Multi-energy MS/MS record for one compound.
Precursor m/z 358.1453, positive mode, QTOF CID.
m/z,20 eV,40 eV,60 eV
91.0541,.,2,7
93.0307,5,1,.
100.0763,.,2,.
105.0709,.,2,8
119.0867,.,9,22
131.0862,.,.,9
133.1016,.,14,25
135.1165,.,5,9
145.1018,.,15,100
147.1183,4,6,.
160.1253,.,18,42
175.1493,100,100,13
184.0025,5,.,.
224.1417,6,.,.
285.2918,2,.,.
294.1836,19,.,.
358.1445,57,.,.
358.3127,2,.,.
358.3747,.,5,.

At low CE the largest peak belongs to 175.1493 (C13H19+); by high CE, 145.1018 (C11H13+) is largest.
The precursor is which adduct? [M+Na]+. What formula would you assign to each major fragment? 175.1493 C13H19+; 160.1253 C12H16+; 145.1018 C11H13+; 119.0867 C9H11+. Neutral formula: C18H25NO3S. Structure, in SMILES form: Cc1cc(CS(=O)(=O)Cc2c(C)cc(C(C)(C)C)cc2C)no1.
